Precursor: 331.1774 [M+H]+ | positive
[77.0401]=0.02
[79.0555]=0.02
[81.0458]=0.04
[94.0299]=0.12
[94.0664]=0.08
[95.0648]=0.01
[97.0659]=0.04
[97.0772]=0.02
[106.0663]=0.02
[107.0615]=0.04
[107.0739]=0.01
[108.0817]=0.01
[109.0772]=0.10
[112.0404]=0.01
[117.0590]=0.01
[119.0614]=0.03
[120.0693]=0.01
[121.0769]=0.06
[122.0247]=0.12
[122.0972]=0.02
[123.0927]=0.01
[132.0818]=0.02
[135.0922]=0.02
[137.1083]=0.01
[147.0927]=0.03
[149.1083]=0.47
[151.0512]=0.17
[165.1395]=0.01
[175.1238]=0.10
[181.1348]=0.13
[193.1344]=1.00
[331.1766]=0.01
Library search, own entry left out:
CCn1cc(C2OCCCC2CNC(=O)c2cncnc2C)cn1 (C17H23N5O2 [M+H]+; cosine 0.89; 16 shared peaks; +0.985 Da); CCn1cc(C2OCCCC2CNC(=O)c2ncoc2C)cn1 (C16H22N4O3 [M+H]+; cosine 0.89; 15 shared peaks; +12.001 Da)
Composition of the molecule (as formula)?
C17H22N4O3
RDBE:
9
Report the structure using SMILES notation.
CCn1cc(C2OCCCC2CNC(=O)c2ncccc2O)cn1
Which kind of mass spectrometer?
Bruker timsTOF Pro 2
CE:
20/40/60 eV combined
CCS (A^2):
179.7
